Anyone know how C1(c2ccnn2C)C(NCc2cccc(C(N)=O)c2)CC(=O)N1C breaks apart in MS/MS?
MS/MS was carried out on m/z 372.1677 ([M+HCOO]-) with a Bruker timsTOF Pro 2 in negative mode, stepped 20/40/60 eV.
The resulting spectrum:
>30%: 176.082 [C9H10N3O-]. 5-30%: 146.035, 146.072 [C8H8N3-], 160.050, 160.054 [C8H6N3O-], 161.059, 326.162 [C17H20N5O2-].
Ion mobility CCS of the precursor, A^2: 185.6
